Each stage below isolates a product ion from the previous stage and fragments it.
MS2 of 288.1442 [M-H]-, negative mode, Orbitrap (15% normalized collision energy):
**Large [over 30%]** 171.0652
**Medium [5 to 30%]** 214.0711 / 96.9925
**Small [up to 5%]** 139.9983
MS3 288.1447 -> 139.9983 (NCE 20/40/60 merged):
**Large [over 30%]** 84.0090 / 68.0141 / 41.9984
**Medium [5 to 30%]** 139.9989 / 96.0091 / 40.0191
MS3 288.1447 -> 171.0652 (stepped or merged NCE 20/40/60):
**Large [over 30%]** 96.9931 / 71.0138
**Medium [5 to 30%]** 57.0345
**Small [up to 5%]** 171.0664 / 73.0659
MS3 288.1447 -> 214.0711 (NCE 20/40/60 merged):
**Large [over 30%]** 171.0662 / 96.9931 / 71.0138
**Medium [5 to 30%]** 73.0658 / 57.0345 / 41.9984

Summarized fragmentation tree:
C13H22NO6- -(C8H20O2)-> C5H2NO4-
C13H22NO6- -(C5H11NO2)-> C8H11O4-
C13H22NO6- -(C4H10O)-> C9H12NO5-
1. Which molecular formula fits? C13H23NO6
2. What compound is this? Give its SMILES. CC(C)(C)OC(=O)CC(NC(=O)OC(C)(C)C)C(=O)O
3. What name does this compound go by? BOC-D-ASP(OTBU)-OH
